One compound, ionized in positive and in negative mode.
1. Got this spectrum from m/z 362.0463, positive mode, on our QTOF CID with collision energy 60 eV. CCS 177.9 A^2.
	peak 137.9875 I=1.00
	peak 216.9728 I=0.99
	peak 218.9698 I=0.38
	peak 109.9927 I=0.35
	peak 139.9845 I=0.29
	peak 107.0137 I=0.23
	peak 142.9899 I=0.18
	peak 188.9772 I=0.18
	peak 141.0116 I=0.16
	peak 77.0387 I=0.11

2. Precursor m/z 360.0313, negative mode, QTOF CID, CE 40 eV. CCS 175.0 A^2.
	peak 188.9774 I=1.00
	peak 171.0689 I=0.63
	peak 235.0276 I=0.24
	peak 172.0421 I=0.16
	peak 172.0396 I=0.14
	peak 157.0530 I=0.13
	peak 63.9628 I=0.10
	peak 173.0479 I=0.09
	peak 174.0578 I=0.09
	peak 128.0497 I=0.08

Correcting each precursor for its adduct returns 361.0390 from 362.0463 as [M+H]+; 361.0386 from 360.0313 as [M-H]-.
formula	C14H16ClNO6S
fragments	from the [M-H]- precursor, 188.9774 C7H6ClO2S-, 172.0396 C10H6NO2-, 63.9628 O2S-
smiles	CS(=O)(=O)c1ccc(Cl)c(C(=O)N2CCOC(CC(=O)O)C2)c1
